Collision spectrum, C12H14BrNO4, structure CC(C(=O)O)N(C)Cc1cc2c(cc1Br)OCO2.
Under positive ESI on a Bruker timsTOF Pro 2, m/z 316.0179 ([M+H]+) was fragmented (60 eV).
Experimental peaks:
74.0155=0.08;
75.0232=0.42;
76.0309=0.50;
77.0387=0.24;
78.0466=1.00;
104.0265=0.05;
105.0340=0.04;
134.0361=0.14;
154.9498=0.59;
156.9653=0.09;
182.9445=0.21;
212.9549=0.55
Collision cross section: 156.6
